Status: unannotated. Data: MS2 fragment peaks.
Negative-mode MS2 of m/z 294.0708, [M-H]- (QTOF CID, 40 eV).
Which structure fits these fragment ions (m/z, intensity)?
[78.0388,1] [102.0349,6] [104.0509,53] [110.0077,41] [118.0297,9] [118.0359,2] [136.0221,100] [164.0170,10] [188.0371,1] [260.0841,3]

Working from [M-H]-: M = 294.0708 + 1.0073 = 295.0781 Da.
Of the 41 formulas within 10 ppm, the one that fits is C16H13N3OS (+0.5 ppm, RDBE 12).
Taking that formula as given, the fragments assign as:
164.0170 C8H6NOS-, loss of C8H6N2
136.0221 C7H6NS-, loss of C9H6N2O
118.0297 C7H4NO-, loss of C9H8N2S
110.0077 C5H4NS-, loss of C11H8N2O
104.0509 C7H6N-, loss of C9H6N2OS
102.0349 C7H4N-, loss of C9H8N2OS
Substructure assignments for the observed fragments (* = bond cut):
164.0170 *CC(Sc1ccncc1)C(*)=O
136.0221 *CC(*)Sc1ccncc1
110.0077 *Sc1ccncc1
104.0509 *c1ccc(C#N)cc1
These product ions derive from N#Cc1ccc(N2CCC(Sc3ccncc3)C2=O)cc1, molecular formula C16H13N3OS.
